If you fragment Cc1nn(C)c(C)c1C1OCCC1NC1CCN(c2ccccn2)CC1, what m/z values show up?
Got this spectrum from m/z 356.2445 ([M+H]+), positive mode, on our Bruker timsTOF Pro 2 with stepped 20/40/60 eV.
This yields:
abundant, > 30 %: 107.0607 123.0921 161.1077 179.1188 236.1764 | less abundant, 5–30 %: 181.1341 246.1607 356.2453
Ion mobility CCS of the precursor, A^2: 177.2
